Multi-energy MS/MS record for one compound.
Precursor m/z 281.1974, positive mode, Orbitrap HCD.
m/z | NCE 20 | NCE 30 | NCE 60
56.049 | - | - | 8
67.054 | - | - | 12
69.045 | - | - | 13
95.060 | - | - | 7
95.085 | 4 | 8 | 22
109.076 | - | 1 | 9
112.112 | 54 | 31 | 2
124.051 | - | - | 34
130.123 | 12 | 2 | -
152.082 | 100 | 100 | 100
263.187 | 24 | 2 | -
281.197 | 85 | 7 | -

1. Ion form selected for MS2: [M+H]+
2. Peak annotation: 263.187 C14H23N4O+; 152.082 C7H10N3O+; 130.123 C7H16NO+; 124.051 C5H6N3O+; 112.112 C7H14N+; 95.085 C7H11+; 69.045 C3H5N2+; 67.054 C5H7+
3. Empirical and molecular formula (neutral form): C14H24N4O2
4. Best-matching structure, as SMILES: CCc1nn(C)cc1NC(=O)NCC1(O)CCCCC1
